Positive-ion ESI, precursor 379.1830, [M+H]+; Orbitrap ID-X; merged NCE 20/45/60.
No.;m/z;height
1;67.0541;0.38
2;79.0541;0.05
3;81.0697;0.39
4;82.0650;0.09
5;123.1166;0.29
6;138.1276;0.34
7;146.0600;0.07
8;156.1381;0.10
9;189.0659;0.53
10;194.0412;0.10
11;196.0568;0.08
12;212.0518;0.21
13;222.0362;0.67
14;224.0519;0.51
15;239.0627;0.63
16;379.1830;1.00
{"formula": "C20H24F2N2O3", "smiles": "CC(C)(O)C1CCC(NC(=O)c2cnc3cc(OC(F)F)ccc3c2)CC1", "name": "HPGDS inhibitor 2"}
